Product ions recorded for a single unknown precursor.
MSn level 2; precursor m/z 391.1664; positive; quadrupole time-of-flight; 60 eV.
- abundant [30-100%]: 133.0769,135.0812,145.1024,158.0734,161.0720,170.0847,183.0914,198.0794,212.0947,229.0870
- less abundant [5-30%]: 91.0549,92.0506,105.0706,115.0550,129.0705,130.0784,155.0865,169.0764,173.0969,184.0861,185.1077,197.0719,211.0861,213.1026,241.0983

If [M+H]+ is correct, the neutral compound is 391.1664 - 1.0073 = 390.1591 Da.
For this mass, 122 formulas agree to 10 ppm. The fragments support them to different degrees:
C20H23FN2O5 +0.1 ppm, 100%
C16H22N8O2S +1.2 ppm, 100%
C13H23FN8O3S -1.7 ppm, 94%
C23H22N2O4 +3.0 ppm, 100%
Equal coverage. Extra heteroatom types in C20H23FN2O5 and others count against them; C23H22N2O4 stands (+3.0 ppm, RDBE 14).
Which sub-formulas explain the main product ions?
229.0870 C14H13O3+, loss of C9H10N2O
198.0794 C12H10N2O+, loss of C11H13O3
183.0914 C12H11N2+, loss of C11H12O4
170.0847 C11H10N2+, loss of C12H13O4
161.0720 C9H9N2O+, loss of C14H14O3
158.0734 C11H10O+, loss of C12H13N2O3
133.0769 C8H9N2+, loss of C15H14O4
Possible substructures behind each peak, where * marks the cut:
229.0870 *C(=O)c1ccc(COc2ccc(C)cc2C)o1
161.0720 *N1CC(=O)N(C)c2ccccc21
So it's CN1C(=O)CN(C(=O)c2ccc(COc3ccc(C)cc3C)o2)c2ccccc21, which fits C23H22N2O4.
